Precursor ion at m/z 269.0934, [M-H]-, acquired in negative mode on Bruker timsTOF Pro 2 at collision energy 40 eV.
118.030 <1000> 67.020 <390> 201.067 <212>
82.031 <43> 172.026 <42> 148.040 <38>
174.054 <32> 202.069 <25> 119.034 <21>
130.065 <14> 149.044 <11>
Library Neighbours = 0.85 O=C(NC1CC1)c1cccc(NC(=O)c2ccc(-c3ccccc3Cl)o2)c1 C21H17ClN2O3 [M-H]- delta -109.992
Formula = C15H14N2O3
Precursor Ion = C15H13N2O3-
Fragments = 201.067 C11H9N2O2-; 172.026 C9H4N2O2-; 118.030 C7H4NO-; 82.031 C4H4NO-; 67.020 C4H3O-
Groups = amide; benzene ring; furan
Smiles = O=C(NC1CC1)c1ccc(NC(=O)c2ccco2)cc1
